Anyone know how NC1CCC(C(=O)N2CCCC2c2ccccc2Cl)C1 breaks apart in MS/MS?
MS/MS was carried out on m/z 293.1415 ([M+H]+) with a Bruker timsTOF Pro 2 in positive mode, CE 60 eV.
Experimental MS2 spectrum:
84.082 : 80 <C5H10N+>
89.040 : 45 <C7H5+>
103.055 : 38 <C8H7+>
112.077 : 69 <C6H10NO+>
115.055 : 398 <C9H7+>
125.016 : 827 <C7H6Cl+>
127.055 : 168 <C10H7+>
128.063 : 416 <C10H8+>
129.070 : 905 <C10H9+>
130.078 : 999 <C10H10+>
137.016 : 41 <C8H6Cl+>
150.023 : 41 <C9H7Cl+>
165.047 : 167 <C10H10Cl+>
